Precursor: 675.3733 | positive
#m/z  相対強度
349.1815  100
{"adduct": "[2M+Na]+", "formula": "C16H24F2N4O", "fragments": "349.1815 C16H24F2N4NaO+", "instrument": "Bruker timsTOF Pro 2", "collision_energy": "stepped 20/40/60 eV", "ccs": "249.2"}
